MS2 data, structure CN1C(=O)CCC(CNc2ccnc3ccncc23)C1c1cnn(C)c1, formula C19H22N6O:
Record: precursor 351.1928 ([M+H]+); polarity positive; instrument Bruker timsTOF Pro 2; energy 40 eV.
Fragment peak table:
strong (>30%): 158.0717 [C9H8N3+]
medium (5-30%): 133.0762 [C8H9N2+]
weak (<5%): 121.0763 [C7H9N2+] 131.0605 [C8H7N2+]
